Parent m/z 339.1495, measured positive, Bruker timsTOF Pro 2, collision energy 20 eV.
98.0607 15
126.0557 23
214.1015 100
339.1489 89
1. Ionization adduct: [M+H]+
2. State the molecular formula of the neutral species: C15H22N4O3S
3. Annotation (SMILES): s1ccnc1N(CC1CN(C)CCO1)C(=O)CN1CCCC1=O
